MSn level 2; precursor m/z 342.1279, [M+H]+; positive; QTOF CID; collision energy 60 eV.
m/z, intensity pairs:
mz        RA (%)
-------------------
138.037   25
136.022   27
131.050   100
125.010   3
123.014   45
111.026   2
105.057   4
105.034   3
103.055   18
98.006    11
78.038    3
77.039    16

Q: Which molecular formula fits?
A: C18H19N3O2S
Q: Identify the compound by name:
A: 3-[(1-benzofuran-2-yl)methyl]-1-[cyclopropyl(1,3-thiazol-2-yl)methyl]-3-methylurea
Q: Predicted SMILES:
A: CN(Cc1cc2ccccc2o1)C(=O)NC(c1nccs1)C1CC1
